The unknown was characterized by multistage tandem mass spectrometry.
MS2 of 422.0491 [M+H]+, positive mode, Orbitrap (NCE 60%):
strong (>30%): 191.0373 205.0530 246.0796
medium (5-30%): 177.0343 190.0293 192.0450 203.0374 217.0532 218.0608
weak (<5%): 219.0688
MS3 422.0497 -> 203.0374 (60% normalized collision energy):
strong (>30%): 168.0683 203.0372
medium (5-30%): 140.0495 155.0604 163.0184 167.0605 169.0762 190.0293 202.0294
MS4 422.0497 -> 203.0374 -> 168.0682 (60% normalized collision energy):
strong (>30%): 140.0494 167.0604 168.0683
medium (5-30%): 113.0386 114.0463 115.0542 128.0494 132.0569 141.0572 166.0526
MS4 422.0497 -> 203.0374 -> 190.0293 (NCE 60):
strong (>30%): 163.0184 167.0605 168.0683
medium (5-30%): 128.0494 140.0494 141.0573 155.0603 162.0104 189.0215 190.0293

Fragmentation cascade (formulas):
C19H18Cl2N3O2S+ -(C8H10ClNO2S)-> C11H8ClN2+ -(Cl)-> C11H8N2+
C19H18Cl2N3O2S+ -(C8H10ClNO2S)-> C11H8ClN2+ -(CH)-> C10H7ClN2+
Q: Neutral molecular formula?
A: C19H17Cl2N3O2S
Q: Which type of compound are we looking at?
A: Diazinanes / Piperazines
Q: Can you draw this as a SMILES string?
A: O=S(=O)(c1ccc(Cl)cc1)N1CCN(c2ccnc3cc(Cl)ccc23)CC1
